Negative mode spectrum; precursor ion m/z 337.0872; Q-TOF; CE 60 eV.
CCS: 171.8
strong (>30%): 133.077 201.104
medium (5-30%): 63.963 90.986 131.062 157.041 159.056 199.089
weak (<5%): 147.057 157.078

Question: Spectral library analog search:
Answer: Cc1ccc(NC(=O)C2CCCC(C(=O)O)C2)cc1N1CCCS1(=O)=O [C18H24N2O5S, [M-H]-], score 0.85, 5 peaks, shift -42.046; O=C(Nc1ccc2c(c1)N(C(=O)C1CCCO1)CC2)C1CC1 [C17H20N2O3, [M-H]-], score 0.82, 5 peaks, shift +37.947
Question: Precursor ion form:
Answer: [M-H]-
Question: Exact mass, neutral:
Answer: 338.0936
Question: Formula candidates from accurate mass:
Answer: C15H18N2O5S (+2.5 ppm), C13H15FN6O2S (-4.9 ppm), C16H11FN6O2 (+5.1 ppm), C10H16F2N6O3S (-8.3 ppm), C14H17F3O6 (-9.6 ppm); 94 CHNOPSFCl formulas within 10 ppm
Question: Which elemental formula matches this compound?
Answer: C15H18N2O5S
Question: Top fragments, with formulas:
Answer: 201.104 C12H13N2O-, 133.077 C8H9N2-, 131.062 C8H7N2-
Question: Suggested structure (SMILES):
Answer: Cc1ccc(NC(=O)C2CC2C(=O)O)cc1N1CCCS1(=O)=O
